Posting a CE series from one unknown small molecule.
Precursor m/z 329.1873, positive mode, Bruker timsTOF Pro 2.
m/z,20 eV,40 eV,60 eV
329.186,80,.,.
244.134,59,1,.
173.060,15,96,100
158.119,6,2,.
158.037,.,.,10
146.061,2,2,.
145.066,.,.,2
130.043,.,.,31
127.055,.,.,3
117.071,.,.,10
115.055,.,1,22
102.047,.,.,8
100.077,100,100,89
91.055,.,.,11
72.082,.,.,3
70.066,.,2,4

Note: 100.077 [C5H10NO+] is the top peak at low CE, replaced by 173.060 [C11H9O2+] once the energy is high.
ADDUCT	[M+H]+
FRAGMENTS	244.134 C15H18NO2+, 173.060 C11H9O2+, 158.037 C10H6O2+, 130.043 C9H6O+, 115.055 C9H7+, 100.077 C5H10NO+, 91.055 C7H7+
FORMULA	C19H24N2O3
SMILES	CCc1ccc2occ(C(=O)N3CC(CN4CCOCC4)C3)c2c1
